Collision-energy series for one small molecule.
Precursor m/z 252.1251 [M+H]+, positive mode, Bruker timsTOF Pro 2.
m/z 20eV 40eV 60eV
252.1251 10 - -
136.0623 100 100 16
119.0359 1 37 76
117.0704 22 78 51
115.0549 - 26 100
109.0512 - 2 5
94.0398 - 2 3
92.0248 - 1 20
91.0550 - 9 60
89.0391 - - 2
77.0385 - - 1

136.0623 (C5H6N5+) dominates at low energy and 115.0549 (C9H7+) at high energy.
Question: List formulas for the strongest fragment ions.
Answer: 136.0623 C5H6N5+; 119.0359 C5H3N4+; 117.0704 C9H9+; 115.0549 C9H7+; 91.0550 C7H7+
Question: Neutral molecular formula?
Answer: C14H13N5
Question: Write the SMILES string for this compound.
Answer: c1ccc2c(c1)CCC2Nc1ncnc2nc[nH]c12
Question: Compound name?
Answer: N-(2,3-dihydro-1H-inden-1-yl)-7H-purin-6-amine
